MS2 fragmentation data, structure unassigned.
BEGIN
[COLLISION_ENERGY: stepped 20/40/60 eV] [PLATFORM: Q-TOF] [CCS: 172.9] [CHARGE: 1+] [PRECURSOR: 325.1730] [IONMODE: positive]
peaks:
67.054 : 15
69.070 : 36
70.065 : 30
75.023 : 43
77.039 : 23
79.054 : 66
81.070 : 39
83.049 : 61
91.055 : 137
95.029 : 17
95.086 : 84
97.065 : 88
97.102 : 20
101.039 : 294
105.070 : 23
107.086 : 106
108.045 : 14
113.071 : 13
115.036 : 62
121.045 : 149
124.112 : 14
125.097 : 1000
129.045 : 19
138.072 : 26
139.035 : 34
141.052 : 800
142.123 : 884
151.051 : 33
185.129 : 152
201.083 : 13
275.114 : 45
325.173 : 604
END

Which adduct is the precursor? [M+H]+. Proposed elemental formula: C17H22F2N2O2. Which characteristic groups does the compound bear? urea; benzene ring; aryl fluoride. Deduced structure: CC(NC(=O)NC1C2CCOC2C1(C)C)c1ccc(F)c(F)c1.
